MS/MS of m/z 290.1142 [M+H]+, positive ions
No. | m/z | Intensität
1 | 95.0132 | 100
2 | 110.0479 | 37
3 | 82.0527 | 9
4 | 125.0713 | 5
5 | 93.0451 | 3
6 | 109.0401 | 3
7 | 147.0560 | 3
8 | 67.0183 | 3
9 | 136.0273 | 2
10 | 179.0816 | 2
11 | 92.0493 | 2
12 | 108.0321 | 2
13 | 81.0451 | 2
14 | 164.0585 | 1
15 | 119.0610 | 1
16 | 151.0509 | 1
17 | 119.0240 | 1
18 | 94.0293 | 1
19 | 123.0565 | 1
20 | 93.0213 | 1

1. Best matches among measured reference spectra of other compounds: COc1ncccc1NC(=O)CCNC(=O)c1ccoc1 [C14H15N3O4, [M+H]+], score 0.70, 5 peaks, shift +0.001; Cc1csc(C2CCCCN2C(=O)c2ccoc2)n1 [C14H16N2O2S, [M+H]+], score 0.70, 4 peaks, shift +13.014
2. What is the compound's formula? C14H15N3O4
3. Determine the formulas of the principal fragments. 125.0713 C6H9N2O+; 110.0479 C5H6N2O+; 95.0132 C5H3O2+; 93.0451 C5H5N2+; 82.0527 C4H6N2+
4. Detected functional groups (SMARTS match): amide; methoxy; pyridine; furan
5. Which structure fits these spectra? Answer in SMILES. COc1ccc(NC(=O)CCNC(=O)c2ccoc2)cn1
6. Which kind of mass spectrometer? Bruker timsTOF Pro 2
7. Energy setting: 60 eV
8. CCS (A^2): 167.7
